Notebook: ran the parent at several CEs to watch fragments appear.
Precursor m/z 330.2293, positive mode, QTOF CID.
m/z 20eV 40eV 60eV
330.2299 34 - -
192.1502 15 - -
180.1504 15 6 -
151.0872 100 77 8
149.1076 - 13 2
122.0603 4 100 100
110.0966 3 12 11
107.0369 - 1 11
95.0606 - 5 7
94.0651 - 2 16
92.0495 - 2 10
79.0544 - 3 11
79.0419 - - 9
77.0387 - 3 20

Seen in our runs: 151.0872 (C8H11N2O+) tops the low-energy scan, 122.0603 (C7H8NO+) tops the high-energy scan.
1. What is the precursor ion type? [M+H]+
2. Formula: C18H27N5O
3. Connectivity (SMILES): COc1cccc(CNCC2CCCN(C)C2c2ccnn2C)n1
